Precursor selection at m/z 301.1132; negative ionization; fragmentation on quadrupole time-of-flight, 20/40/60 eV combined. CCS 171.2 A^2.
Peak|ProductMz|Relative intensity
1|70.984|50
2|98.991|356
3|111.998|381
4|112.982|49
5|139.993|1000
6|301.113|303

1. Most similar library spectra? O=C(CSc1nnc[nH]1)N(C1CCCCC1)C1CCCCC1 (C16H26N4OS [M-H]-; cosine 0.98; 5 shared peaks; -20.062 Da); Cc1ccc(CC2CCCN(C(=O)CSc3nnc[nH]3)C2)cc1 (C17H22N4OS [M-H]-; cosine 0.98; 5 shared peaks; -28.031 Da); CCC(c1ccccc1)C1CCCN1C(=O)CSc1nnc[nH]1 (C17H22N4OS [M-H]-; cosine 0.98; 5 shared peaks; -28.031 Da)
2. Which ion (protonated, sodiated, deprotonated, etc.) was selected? [M-H]-
3. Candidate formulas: C9H17F3N4O4 (+0.9 ppm), C15H18N4OS (+1.1 ppm), C10H13F3N8 (-3.5 ppm), C8H15FN10S (+6.2 ppm); 39 CHNOPSFCl formulas within 10 ppm
4. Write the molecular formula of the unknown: C15H18N4OS
5. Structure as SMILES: Cc1ccccc1C1CCN(C(=O)CSc2nnc[nH]2)C1
